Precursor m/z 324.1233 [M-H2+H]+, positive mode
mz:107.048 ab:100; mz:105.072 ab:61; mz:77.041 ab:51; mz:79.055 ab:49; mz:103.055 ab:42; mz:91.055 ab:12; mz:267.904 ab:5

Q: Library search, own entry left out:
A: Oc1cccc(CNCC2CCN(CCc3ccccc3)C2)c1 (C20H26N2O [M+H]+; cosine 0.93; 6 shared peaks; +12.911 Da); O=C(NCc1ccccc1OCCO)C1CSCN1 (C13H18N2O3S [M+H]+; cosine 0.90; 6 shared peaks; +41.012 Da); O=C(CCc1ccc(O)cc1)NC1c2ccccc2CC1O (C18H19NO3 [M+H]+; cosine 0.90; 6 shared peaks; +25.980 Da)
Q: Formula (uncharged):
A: C19H19NO4
Q: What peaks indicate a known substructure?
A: 91.055 = benzyl/tropylium, 77.041 = phenyl
Q: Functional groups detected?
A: carboxylic acid; amide; benzene ring
Q: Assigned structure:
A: c1ccc2c(c1)C(C(=O)N(C)Cc1ccc(C(=O)O)cc1)OCC2
Q: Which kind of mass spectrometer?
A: Bruker timsTOF Pro 2
Q: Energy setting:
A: 60 eV
Q: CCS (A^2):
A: 167.6
